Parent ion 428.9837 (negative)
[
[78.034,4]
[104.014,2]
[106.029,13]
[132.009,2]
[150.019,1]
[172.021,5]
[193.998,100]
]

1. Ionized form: [M+Cl]-
2. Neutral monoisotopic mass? 394.0144
3. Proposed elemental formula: C15H8ClF5N2O3
4. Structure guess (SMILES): c1cc(NC(=O)Nc2ccc3c(c2)OC(F)(F)O3)cc(C(F)(F)F)c1Cl
5. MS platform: Orbitrap ID-X
6. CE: NCE 60%
